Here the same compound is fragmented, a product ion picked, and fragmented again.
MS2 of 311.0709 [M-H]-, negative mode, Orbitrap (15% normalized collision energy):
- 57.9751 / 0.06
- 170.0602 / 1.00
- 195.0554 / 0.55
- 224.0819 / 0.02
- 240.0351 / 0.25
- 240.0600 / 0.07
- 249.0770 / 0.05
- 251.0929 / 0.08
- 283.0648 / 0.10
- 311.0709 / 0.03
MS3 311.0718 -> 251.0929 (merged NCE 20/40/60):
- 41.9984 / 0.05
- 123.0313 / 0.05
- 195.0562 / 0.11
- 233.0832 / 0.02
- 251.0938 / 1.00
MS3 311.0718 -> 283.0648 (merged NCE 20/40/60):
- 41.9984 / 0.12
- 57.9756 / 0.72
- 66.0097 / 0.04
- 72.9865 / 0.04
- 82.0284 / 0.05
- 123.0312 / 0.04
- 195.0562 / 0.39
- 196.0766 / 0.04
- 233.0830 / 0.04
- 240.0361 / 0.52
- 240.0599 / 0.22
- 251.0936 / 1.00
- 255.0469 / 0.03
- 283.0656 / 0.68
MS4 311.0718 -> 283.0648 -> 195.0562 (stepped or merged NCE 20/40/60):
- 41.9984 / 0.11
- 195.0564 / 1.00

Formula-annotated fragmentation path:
C14H11N6OS- -(N2S)-> C14H11N4O-
C14H11N6OS- -(N2)-> C14H11N4OS-
Which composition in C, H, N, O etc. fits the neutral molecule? C14H12N6OS
Write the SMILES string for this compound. n1nn(C)nc1NC(=S)NC(=O)c1ccc2ccccc2c1
